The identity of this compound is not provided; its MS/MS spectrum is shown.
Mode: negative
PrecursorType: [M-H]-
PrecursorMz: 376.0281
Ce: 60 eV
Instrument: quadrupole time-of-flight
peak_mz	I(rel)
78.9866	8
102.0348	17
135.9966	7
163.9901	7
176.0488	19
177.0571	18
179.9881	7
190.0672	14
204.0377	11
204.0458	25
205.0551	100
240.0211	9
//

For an [M-H]- ion, the uncharged species has mass 376.0281 + 1.0073 = 377.0354 Da.
163 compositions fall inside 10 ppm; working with C15H12ClN5O3S (+1.2 ppm; RDBE 12).
Fragment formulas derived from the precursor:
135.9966 C7H3ClN-, loss of C8H8N4O3S
102.0348 C7H4N-, loss of C8H7ClN4O3S
78.9866 CH3O2S-, loss of C14H8ClN5O
Interpreted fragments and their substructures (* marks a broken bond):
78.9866 *S(C)(=O)=O
Final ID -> [nH]1nnnc1-c1cccc(NC(=O)c2cc(S(C)(=O)=O)ccc2Cl)c1 | C15H12ClN5O3S
A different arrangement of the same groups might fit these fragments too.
